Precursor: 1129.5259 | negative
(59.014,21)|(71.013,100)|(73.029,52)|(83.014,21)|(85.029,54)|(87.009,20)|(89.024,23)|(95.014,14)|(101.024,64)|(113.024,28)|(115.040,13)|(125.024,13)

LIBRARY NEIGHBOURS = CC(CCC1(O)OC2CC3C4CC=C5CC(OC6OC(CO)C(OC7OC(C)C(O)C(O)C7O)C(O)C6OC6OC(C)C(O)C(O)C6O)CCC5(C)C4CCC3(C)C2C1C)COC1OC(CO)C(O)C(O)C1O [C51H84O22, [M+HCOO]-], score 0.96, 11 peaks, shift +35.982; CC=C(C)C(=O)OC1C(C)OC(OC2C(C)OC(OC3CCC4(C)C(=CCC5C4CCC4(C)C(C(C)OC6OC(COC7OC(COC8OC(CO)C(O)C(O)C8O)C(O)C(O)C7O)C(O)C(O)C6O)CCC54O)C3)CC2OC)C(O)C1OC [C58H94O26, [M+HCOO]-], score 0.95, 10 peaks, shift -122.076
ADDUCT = [M+HCOO]-
NEUTRAL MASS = 1084.5302
FORMULA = C50H84O25
PRECURSOR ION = C51H85O27-
FRAGMENTS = 113.024 C5H5O3-, 101.024 C4H5O3-, 89.024 C3H5O3-, 85.029 C4H5O2-, 83.014 C4H3O2-, 73.029 C3H5O2-, 71.013 C3H3O2-, 59.014 C2H3O2-
CLASS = Terpene glycosides
NP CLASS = Terpenoids / Sesquiterpenoids / Farnesane sesquiterpenoids
NAME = Capsianoside ii
SMILES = C1(O)C(CO)OC(OC(C)(C=C)CCC=C(C)CCC=C(C)CCC=C(C)COC2OC(C)C(O)C(OC3OC(COC4OC(C)C(O)C(O)C4O)C(O)C(O)C3O)C2O)C(OC2OC(CO)C(O)C(O)C2O)C1O
REPORTED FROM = Capsicum annuum
INSTRUMENT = Orbitrap ID-X
COLLISION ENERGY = merged NCE 15/20/60
